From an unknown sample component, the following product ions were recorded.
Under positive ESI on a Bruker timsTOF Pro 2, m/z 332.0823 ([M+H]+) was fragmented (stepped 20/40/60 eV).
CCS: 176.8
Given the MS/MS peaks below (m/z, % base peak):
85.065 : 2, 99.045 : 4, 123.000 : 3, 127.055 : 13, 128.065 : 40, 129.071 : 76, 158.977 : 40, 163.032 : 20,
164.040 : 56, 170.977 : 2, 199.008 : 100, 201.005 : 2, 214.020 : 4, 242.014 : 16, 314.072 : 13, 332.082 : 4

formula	C15H19Cl2NO3
smiles	CC(C)(O)C(O)C(=O)NCC1CC1c1ccc(Cl)cc1Cl
